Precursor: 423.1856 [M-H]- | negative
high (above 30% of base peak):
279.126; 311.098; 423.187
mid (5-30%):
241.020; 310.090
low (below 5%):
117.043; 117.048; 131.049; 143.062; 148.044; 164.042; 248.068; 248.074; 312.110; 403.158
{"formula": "C23H28N4O2S", "fragments": "311.098 C16H15N4OS-, 279.126 C16H15N4O-, 241.020 C11H5N4OS-", "smiles": "CC(Sc1nc2nn(-c3ccccc3)c(=O)c-2c2n1CCCCC2)C1CCOCC1", "name": "8-{[1-(oxan-4-yl)ethyl]sulfanyl}-4-phenyl-4,5,7,9-tetraazatricyclo[7.5.0.0,2,6]tetradeca-1,5,7-trien-3-one", "instrument": "Bruker timsTOF Pro 2", "collision_energy": "20/40/60 eV combined", "ccs": "213.1"}
